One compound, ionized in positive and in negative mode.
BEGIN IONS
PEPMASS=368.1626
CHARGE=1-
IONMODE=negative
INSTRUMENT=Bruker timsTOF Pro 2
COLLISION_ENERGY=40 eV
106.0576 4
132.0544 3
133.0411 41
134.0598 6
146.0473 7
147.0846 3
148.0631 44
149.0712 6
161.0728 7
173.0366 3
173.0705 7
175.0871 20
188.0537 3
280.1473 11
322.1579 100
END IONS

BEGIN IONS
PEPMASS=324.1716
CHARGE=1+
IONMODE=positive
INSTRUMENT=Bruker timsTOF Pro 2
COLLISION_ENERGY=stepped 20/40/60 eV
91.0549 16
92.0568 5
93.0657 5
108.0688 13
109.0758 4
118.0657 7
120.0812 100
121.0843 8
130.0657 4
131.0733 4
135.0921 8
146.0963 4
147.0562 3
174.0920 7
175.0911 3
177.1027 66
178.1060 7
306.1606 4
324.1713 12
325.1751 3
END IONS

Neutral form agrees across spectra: 323.1644 from 368.1626 as [M+HCOO]-, 323.1643 from 324.1716 as [M+H]+.
{"formula": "C19H21N3O2", "fragments": "from the [M+HCOO]- precursor, 322.1579 C19H20N3O2-; 280.1473 C17H18N3O-; 175.0871 C10H11N2O-; 161.0728 C9H9N2O-; 133.0411 C7H5N2O-", "smiles": "CC(=O)Nc1cccc(NC2CCN(c3ccc(C)cc3)C2=O)c1"}
